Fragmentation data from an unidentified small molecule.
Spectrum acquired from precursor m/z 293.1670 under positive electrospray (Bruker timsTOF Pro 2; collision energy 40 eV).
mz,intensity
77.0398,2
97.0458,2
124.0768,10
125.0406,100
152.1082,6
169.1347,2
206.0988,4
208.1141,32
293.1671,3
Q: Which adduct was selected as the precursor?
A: [M+H]+
Q: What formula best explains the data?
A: C16H21FN2O2
Q: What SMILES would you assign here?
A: O=C1CCCN1C1CCN(Cc2cc(O)cc(F)c2)CC1
